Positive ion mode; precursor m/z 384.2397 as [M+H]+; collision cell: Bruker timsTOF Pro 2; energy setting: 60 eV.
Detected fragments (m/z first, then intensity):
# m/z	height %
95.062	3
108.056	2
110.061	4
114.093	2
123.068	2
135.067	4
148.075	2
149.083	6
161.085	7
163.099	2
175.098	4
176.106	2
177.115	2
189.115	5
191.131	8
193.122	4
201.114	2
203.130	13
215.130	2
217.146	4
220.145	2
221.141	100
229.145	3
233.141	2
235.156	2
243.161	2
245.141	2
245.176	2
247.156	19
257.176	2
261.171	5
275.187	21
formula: C21H29N5O2
name: [1-(6-{4-[(3-methylpyridin-4-yl)oxy]piperidin-1-yl}pyrimidin-4-yl)piperidin-3-yl]methanol
smiles: C1CCC(CO)CN1c1cc(N2CCC(Oc3ccncc3C)CC2)ncn1
